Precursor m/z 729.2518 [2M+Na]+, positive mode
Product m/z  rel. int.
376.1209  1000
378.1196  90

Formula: C18H19N5OS
Precursor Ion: C36H38N10NaO2S2+
Fragments: 376.1209 C18H19N5NaOS+
Instrument: Bruker timsTOF Pro 2
Collision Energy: 20/40/60 eV combined
Ccs: 263.4
